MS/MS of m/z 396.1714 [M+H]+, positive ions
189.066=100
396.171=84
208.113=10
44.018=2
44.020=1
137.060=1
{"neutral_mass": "395.1645", "candidate_formulas": "C10H22F5N9S (+0.6 ppm), C18H26F4NO2P (+1.0 ppm), C22H22FN3O3 (-1.0 ppm), C15H27F2N5OS2 (+4.1 ppm), C15H27FN3O6P (+5.0 ppm); 48 CHNOPSFCl formulas within 5 ppm", "formula": "C22H22FN3O3", "class": "Organooxygen compounds / Carbonyl compounds", "groups": "ketone; tertiary amine; benzene ring; piperidine; pyrimidine; aryl fluoride", "smiles": "O=C(c1ccc(F)cc1)C1CCN(CCn2c(=O)[nH]c3ccccc3c2=O)CC1", "name": "Ketanserin", "instrument": "Orbitrap ID-X", "collision_energy": "NCE 20"}
